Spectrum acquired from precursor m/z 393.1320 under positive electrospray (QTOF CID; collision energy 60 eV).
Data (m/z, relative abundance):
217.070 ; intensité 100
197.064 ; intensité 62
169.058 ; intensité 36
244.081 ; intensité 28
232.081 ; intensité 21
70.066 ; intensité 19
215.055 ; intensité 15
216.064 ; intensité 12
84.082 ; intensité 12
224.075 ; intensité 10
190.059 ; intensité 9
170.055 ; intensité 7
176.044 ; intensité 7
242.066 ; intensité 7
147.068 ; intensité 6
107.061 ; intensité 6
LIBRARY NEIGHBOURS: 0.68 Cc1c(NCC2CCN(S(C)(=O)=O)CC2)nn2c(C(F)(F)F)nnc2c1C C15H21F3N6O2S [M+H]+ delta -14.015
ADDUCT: [M+H]+
NEUTRAL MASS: 392.1242
CANDIDATE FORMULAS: C14H19F3N6O2S (+1.3 ppm), C12H30ClN4O2PS2 (+2.8 ppm), C11H26ClFN6O2S2 (+4.1 ppm), C18H19F2N4O2P (+8.6 ppm); 162 CHNOPSFCl formulas within 10 ppm
FORMULA: C14H19F3N6O2S
PRECURSOR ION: C14H20F3N6O2S+
SMILES: Cc1c(NCC2CCCN2S(C)(=O)=O)nn2c(C(F)(F)F)nnc2c1C
